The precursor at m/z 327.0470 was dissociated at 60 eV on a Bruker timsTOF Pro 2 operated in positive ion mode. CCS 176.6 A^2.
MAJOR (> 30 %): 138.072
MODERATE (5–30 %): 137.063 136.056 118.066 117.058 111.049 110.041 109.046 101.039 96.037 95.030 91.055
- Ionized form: [M+H]+
- Write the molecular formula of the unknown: C15H13Cl2FN2O
- In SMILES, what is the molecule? CC(Nc1ccc(F)cc1)C(=O)Nc1ccc(Cl)cc1Cl
